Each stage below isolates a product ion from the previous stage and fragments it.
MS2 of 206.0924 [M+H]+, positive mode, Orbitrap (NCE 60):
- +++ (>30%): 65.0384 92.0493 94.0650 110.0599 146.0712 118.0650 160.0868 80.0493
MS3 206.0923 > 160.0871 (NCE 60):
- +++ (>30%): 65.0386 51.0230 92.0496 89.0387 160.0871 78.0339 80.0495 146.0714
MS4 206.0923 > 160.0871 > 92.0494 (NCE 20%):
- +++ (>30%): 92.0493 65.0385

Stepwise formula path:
C10H12N3O2+ -(CH2O2)-> C9H10N3+
FORMULA	C10H11N3O2
SMILES	Cc1cc(C(=O)O)c2c(C)nn(C)c2n1
